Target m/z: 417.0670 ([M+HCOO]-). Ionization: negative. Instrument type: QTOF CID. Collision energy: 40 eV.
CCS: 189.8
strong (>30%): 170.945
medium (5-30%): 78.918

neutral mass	372.0685
formula	C15H21BrN2O4
smiles	CC(CNC(=O)N1CCOC(CO)C1)Oc1ccccc1Br
